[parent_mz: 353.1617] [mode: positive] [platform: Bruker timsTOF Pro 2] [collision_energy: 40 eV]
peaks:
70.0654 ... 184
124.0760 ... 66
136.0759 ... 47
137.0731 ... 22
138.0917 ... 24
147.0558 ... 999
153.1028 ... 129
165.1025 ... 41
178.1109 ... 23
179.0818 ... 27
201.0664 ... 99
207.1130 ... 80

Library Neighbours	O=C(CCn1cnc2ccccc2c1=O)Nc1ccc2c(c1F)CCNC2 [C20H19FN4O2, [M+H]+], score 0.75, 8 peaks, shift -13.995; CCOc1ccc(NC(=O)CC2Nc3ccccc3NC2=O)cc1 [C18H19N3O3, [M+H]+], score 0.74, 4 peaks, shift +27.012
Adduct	[M+H]+
Candidate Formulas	C19H20N4O3 (+2.5 ppm), C10H25N8O2PS (-4.1 ppm), C17H17FN8 (-4.5 ppm), C10H23F3N4O6 (-7.2 ppm); 55 CHNOPSFCl formulas within 10 ppm
Formula	C19H20N4O3
Smiles	Cc1cc(C2CCCN2C(=O)CCn2cnc3ccccc3c2=O)no1
